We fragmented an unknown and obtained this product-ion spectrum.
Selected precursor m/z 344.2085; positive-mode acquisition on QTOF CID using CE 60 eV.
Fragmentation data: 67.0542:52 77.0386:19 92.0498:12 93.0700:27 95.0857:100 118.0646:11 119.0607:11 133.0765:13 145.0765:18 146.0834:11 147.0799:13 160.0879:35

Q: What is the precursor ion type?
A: [M+H]+
Q: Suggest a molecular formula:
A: C18H25N5O2
Q: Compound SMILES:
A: COCCC1(C(=O)Nc2ccc(C)c(-n3nnnc3C)c2)CCCC1
